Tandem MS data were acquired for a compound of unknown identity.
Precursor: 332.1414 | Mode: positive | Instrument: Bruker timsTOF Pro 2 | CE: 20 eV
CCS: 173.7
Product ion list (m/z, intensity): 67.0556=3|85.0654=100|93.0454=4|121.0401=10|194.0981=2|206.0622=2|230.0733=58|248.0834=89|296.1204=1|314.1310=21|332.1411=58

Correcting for [M+H]+, the parent compound comes out at 332.1414 - 1.0073 = 331.1341 Da.
Mass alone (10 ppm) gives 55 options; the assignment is C17H18FN3O3, error +2.7 ppm, RDBE 10.
Assign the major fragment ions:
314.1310 C17H17FN3O2+, loss of water (H2O)
248.0834 C12H11FN3O2+, loss of C5H8O
230.0733 C12H9FN3O+, loss of C5H10O2
121.0401 C6H5N2O+, loss of C11H14FNO2
85.0654 C5H9O+, loss of C12H10FN3O2
67.0556 C5H7+, loss of C12H12FN3O3
Identity: N-{5-fluoro-2-[(oxolan-2-yl)methoxy]phenyl}-5-methylpyrazine-2-carboxamide, C17H18FN3O3, structure Cc1cnc(C(=O)Nc2cc(F)ccc2OCC2CCCO2)cn1.
FYI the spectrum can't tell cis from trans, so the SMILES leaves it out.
